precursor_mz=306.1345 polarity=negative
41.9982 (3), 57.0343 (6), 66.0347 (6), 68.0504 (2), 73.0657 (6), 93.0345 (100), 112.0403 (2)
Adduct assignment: [M-H]-. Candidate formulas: C16H21NO5 (-0.6 ppm), C17H25NS2 (-3.5 ppm), C11H21F4NO4 (+3.6 ppm); 13 CHNOPSFCl formulas within 5 ppm. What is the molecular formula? C16H21NO5. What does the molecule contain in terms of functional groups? carboxylic acid; carbamate; benzene ring; pyrrolidine. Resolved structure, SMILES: CC(C)(C)OC(=O)N1CC(Oc2ccccc2)CC1C(=O)O. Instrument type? Orbitrap ID-X. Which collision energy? 60% (normalized).
